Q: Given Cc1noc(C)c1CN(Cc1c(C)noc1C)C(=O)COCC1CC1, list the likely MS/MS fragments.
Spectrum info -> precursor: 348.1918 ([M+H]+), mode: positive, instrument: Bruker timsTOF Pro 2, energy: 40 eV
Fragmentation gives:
strong (>30%): 110.061 [C6H8NO+]
medium (5-30%): 68.050 [C4H6N+] 185.093 [C8H13N2O3+]
weak (<5%): 82.065 [C5H8N+] 98.060 [C5H8NO+] 164.107 173.072 [C10H9N2O+] 174.075 239.141 [C12H19N2O3+]
CCS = 183.3
